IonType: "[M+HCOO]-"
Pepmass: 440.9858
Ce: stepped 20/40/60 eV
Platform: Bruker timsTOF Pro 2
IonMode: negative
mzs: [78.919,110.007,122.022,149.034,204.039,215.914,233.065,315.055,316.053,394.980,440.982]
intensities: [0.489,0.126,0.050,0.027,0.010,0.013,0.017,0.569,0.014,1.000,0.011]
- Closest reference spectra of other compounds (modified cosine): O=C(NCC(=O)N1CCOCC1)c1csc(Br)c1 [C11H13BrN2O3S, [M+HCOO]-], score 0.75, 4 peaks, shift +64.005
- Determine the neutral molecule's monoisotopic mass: 395.9867
- Write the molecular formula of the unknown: C12H12BrF3N4OS
- Assign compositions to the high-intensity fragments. 394.980 C12H11BrF3N4OS-, 315.055 C12H10F3N4OS-, 78.919 Br-
- Any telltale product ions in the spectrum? 78.919 = bromide
- Structure, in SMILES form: Cn1ncc(C(F)(F)F)c1CNC(=O)NCc1ccc(Br)s1
